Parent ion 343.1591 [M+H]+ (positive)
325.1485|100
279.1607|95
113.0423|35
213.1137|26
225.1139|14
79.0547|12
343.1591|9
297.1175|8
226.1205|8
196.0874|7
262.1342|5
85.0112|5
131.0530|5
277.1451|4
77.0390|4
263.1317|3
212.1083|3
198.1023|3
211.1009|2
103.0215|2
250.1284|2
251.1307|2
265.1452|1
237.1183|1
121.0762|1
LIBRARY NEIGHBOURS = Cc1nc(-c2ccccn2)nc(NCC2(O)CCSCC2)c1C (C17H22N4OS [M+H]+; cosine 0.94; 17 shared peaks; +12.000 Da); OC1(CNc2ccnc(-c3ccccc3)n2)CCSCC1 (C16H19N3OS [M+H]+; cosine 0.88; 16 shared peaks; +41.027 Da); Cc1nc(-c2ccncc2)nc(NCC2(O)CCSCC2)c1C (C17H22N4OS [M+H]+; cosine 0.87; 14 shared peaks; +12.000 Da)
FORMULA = C18H22N4OS
NEUTRAL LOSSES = H2O (water) to 325.1485
SMILES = OC1(CNc2nc(-c3ccccn3)nc3c2CCC3)CCSCC1
INSTRUMENT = Bruker timsTOF Pro 2
COLLISION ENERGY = 40 eV
CCS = 186.8
